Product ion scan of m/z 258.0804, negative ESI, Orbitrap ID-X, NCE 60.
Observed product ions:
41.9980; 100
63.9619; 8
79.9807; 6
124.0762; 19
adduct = [M-H]-
candidate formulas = C14H14ClN3 (+0.2 ppm), C11H17NO4S (-0.6 ppm), C6H18ClN5O2S (+2.7 ppm), C12H10FN5O (+2.8 ppm), C11H15ClFN3O (-4.2 ppm); 10 CHNOPSFCl formulas within 5 ppm
formula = C11H17NO4S
fragments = 124.0762 C7H10NO-; 63.9619 O2S-; 41.9980 CNO-
diagnostic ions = 41.9980 = cyanate
smiles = O=C(NS(=O)(=O)C1CCOC1)C1CC1C1CC1
